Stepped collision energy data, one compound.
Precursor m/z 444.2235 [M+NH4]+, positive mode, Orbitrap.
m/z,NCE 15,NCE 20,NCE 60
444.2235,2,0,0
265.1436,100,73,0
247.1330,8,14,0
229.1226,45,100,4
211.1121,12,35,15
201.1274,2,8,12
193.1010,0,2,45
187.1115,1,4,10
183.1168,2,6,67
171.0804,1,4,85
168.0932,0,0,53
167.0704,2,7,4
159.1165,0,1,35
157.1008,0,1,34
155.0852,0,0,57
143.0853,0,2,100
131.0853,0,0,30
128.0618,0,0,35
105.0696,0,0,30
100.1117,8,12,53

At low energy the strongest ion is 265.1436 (C15H21O4+), but at high energy 143.0853 (C11H11+) outgrows it.
1. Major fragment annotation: 265.1436 C15H21O4+; 247.1330 C15H19O3+; 229.1226 C15H17O2+; 211.1121 C15H15O+; 201.1274 C14H17O+; 193.1010 C15H13+; 187.1115 C13H15O+; 183.1168 C14H15+
2. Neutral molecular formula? C21H30O9
3. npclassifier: Terpenoids / Sesquiterpenoids / Guaiane sesquiterpenoids
4. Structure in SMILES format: C=C1C(=O)OC2C1CCC(C)(O)C1CC(OC3OC(CO)C(O)C(O)C3O)C(=C)C21
5. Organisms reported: Ixeris repens, Taraxacum platycarpum, Taraxacum officinale, Taraxacum laevigatum and 4 more
